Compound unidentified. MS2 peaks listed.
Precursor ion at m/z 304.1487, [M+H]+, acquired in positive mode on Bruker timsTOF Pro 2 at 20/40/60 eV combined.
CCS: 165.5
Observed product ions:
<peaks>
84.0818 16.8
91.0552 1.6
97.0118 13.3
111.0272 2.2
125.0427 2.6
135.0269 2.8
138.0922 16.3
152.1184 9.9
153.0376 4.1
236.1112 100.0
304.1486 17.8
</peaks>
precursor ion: C16H22N3OS+
formula: C16H21N3OS
rdbe: 8
groups: amide; pyrrolidine; thiophene; pyrazole
name: 1-{2-[(1H-pyrazol-1-yl)methyl]pyrrolidin-1-yl}-4-(thiophen-2-yl)butan-1-one
smiles: O=C(CCCc1cccs1)N1CCCC1Cn1cccn1
